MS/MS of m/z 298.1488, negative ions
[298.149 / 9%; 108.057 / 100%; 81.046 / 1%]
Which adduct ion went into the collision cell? [M-H]-
Formulas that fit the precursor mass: C13H19F2N5O (+1.0 ppm), C15H25NO3S (+1.9 ppm), C11H24F2N3O2P (-4.5 ppm), C11H25NO8 (-6.5 ppm), C8H22FN7O2S (+7.0 ppm); 19 CHNOPSFCl formulas within 10 ppm
Based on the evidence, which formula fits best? C13H19F2N5O
Hydrogen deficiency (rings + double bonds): 6
Structure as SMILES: C(NC(=O)Nc1ccnnc1C)C1CCCN1CC(F)F
Substance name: 3-{[1-(2,2-difluoroethyl)pyrrolidin-2-yl]methyl}-1-(3-methylpyridazin-4-yl)urea
Which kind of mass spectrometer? Bruker timsTOF Pro 2
CE: stepped 20/40/60 eV
CCS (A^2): 172.1
